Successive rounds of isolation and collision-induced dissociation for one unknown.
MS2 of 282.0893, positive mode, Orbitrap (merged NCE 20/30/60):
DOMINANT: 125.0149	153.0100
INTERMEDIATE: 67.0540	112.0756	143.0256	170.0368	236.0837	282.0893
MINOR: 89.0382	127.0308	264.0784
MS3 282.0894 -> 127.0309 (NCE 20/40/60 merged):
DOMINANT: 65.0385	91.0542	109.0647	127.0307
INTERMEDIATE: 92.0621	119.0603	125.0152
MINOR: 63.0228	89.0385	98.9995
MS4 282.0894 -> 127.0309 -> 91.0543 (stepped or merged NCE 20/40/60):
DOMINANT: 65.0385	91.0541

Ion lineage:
C14H17ClNO3+ -(C7H9NO3)-> C7H8Cl+ -(ClH)-> C7H7+
adduct	[M+H]+
formula	C14H16ClNO3
smiles	c1c(C(=O)NC2CCC(C(=O)O)C2)ccc(C)c1Cl
